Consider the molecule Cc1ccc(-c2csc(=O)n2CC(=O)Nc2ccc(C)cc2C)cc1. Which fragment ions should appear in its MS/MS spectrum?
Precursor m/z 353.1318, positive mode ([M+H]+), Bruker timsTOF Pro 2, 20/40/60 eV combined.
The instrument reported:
79.055 4
83.084 5
87.045 4
103.074 21
105.069 9
105.073 10
109.102 6
130.069 4
148.033 11
148.037 6
148.075 4
149.041 16
176.053 100
193.103 6
204.049 86
232.046 23
234.040 8
